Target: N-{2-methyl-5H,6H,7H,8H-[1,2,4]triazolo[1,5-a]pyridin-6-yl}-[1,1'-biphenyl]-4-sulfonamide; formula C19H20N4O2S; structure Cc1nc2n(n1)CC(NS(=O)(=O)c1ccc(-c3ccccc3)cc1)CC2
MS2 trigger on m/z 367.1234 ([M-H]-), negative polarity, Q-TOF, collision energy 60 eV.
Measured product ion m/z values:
79.9807; 30 / 96.0573; 81 / 141.0701; 26 / 153.0715; 182 / 168.0820; 1000 / 169.0669; 129 / 217.0346; 27 / 232.0441; 72
Collision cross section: 195.4
